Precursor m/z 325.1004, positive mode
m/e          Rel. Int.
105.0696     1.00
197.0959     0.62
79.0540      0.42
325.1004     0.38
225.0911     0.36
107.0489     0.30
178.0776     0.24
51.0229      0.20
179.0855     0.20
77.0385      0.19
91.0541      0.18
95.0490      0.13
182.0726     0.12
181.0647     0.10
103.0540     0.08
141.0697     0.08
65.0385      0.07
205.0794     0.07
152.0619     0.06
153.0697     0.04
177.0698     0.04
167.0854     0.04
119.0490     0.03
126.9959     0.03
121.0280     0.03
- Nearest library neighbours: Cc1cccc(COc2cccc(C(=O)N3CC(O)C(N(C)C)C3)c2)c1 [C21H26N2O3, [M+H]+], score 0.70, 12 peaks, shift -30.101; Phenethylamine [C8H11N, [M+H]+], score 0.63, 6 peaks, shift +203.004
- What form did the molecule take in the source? [M+H]+
- Monoisotopic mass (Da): 324.0932
- Formulas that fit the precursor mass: C10H17F5N2O2S (+0.1 ppm), C18H16N2O2S (-0.4 ppm), C7H16ClF3N6O3 (+2.1 ppm), C11H16N8S2 (-2.5 ppm), C13H16F4N2OS (+3.6 ppm); 37 CHNOPSFCl formulas within 5 ppm
- Best-fit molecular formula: C18H16N2O2S
- Suggested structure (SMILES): c1ccccc1CCOc1ccccc1C(=O)Nc1nccs1
- Give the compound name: 2-(2-phenylethoxy)-N-(1,3-thiazol-2-yl)benzamide
- Which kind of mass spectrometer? Orbitrap ID-X, MSn scans merged into one pseudo-MS2
- Energy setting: merged NCE 20/30/40/60
